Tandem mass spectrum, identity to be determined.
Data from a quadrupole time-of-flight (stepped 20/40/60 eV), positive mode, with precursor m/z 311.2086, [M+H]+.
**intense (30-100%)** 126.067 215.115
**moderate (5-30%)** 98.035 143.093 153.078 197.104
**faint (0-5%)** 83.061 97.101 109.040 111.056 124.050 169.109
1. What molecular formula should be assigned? C15H26N4O3
2. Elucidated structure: CC(OC1CCCCCC1)C(=O)NCCCc1nc(=O)[nH][nH]1
